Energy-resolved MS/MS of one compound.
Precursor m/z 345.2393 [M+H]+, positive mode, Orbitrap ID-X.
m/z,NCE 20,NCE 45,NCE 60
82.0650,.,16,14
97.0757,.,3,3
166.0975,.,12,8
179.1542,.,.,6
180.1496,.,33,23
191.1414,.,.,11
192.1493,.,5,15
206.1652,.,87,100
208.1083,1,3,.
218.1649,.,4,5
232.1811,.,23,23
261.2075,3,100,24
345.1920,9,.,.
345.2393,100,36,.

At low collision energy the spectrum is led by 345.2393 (C18H29N6O+); at high energy, 206.1652 (C12H20N3+) takes over.
Question: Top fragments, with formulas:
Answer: 261.2075 C15H25N4+; 232.1811 C14H22N3+; 206.1652 C12H20N3+; 192.1493 C11H18N3+; 191.1414 C11H17N3+; 180.1496 C10H18N3+; 166.0975 C8H12N3O+; 82.0650 C5H8N+
Question: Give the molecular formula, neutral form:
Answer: C18H28N6O
Question: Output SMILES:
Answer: CCc1cc(N2CCN(Cc3nnc(C)o3)CC2)nc(C(C)(C)C)n1
